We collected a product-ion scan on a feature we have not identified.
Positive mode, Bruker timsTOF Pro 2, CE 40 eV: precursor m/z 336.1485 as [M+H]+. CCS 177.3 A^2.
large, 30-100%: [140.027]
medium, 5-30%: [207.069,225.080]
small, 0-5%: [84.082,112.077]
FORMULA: C17H22ClN3O2
SMILES: CN(C(=O)C1CCCC1N)C1CCN(c2ccccc2Cl)C1=O
NAME: 2-amino-N-[1-(2-chlorophenyl)-2-oxopyrrolidin-3-yl]-N-methylcyclopentane-1-carboxamide
